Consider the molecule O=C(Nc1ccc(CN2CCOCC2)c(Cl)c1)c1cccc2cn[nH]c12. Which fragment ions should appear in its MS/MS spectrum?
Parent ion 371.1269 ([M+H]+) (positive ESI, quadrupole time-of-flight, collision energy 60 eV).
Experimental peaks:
w (<5%) at m/z 140.0270 [C7H7ClN+].
m (5-30%) at m/z 90.0346 [C6H4N+].
s (>30%) at m/z 117.0454 [C7H5N2+], 145.0404 [C8H5N2O+].
